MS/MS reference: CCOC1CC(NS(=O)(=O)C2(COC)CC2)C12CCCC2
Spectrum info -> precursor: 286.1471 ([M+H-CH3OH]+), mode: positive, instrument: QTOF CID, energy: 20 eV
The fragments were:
strong (>30%): 137.0965 [C9H13O+] 154.1230 [C9H16NO+]
medium (5-30%): 110.0970 [C7H12N+] 125.0965 [C8H13O+] 136.1126 [C9H14N+] 153.1151 [C9H15NO+] 200.0741 [C9H14NO2S+] 286.1476 [C14H24NO3S+]
Ion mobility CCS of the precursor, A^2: 164.1
